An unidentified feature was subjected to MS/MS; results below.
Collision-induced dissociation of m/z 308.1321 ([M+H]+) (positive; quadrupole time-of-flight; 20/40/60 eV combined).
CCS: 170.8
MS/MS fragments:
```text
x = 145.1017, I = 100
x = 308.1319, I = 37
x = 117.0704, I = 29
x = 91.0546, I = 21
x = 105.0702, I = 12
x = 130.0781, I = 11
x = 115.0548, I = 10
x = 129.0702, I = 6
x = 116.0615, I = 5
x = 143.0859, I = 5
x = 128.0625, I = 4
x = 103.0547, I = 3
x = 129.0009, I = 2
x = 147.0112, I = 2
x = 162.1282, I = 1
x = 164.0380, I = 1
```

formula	C16H21NO3S
name	1,1-dioxo-N-[(1,2,3,4-tetrahydronaphthalen-1-yl)methyl]-1lambda6-thiolane-3-carboxamide
smiles	c1ccc2c(c1)CCCC2CNC(=O)C1CCS(=O)(=O)C1
